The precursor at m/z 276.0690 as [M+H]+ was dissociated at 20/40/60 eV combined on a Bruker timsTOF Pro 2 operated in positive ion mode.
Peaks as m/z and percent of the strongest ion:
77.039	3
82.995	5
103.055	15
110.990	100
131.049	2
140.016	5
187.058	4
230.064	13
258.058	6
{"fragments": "230.064 C13H12NOS+; 110.990 C5H3OS+; 103.055 C8H7+", "formula": "C14H13NO3S", "rdbe": "9", "smiles": "O=C(NCC(C(=O)O)c1ccccc1)c1cccs1"}
